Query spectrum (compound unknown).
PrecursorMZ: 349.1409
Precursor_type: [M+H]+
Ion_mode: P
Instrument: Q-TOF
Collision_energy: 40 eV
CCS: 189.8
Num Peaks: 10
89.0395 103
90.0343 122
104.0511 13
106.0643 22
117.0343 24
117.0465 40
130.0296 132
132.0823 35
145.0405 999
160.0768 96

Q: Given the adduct [M+H]+, what is the neutral mass? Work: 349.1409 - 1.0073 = 348.1336 Da.
Mass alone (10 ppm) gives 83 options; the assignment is C18H16N6O2, error +0.4 ppm, RDBE 14.
Given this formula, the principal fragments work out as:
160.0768 C10H10NO+, loss of C8H7N5O
145.0405 C8H5N2O+, loss of C10H12N4O
132.0823 C9H10N+, loss of C9H7N5O2
130.0296 C8H4NO+, loss of C10H13N5O
117.0465 C7H5N2+, loss of C11H12N4O2
90.0343 C6H4N+, loss of C12H13N5O2
89.0395 C7H5+, loss of C11H12N6O2
Suggested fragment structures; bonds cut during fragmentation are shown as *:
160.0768 *C1CCN(c2ccccc2)C1=O
130.0296 *CN(C(*)=O)c1ccccc1
90.0343 *N(*)c1ccccc1
Final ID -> N1(c2ccccc2)CCC(NC(=O)c2ccc(-c3nnn[nH]3)cc2)C1=O | C18H16N6O2
Because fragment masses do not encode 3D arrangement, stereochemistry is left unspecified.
